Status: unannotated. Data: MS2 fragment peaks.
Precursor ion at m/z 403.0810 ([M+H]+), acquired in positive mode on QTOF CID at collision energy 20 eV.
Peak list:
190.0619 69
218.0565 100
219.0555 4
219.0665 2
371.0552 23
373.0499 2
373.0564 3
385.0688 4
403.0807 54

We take [M+H]+, so the intact neutral weighs 403.0810 - 1.0073 = 402.0737 Da.
Of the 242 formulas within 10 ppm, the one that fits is C18H15ClN4O5 (+1.6 ppm, RDBE 13).
Breaking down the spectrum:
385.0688 C18H14ClN4O4+, loss of water (H2O)
371.0552 C17H12ClN4O4+, loss of methanol (CH4O)
218.0565 C10H8N3O3+, loss of C8H8ClNO2
190.0619 C9H8N3O2+, loss of C9H8ClNO3
Structural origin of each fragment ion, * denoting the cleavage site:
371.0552 *C(=O)c1ccc(Cl)c(NC(=O)c2ccc3c(=O)n(C)c(=O)n(C)c3n2)c1
218.0565 *C(=O)c1ccc2c(=O)n(C)c(=O)n(C)c2n1
190.0619 *c1ccc2c(=O)n(C)c(=O)n(C)c2n1
The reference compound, COC(=O)c1ccc(Cl)c(NC(=O)c2ccc3c(=O)n(C)c(=O)n(C)c3n2)c1, has the formula C18H15ClN4O5.
